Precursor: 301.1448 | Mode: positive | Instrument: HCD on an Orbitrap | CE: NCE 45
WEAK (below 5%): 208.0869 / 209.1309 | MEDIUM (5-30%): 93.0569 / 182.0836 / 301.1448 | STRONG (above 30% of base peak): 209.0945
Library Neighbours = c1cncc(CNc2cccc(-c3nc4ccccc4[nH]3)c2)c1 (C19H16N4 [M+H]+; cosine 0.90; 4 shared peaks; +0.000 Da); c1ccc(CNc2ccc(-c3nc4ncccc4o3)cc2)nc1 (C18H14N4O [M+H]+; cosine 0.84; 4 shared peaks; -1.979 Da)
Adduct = [M+H]+
Neutral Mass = 300.1375
Candidate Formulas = C19H16N4 (+0.1 ppm), C11H17F5N4 (+0.6 ppm), C9H14F2N10 (+1.4 ppm), C11H26ClN2O3P (+1.9 ppm); 18 CHNOPSFCl formulas within 5 ppm
Formula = C19H16N4
Smiles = c1cncc(CNc2ccc(-c3cn4ccccc4n3)cc2)c1
